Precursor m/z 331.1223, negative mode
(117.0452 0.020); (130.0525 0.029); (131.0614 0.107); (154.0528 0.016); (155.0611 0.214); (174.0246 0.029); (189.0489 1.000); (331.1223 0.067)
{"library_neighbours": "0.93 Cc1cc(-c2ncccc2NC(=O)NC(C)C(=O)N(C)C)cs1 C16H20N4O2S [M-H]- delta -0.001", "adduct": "[M-H]-", "formula": "C16H20N4O2S", "smiles": "s1c(C)ccc1-c1ncccc1NC(=O)NC(C)C(=O)N(C)C", "instrument": "Bruker timsTOF Pro 2", "collision_energy": "20/40/60 eV combined", "ccs": "191.2"}
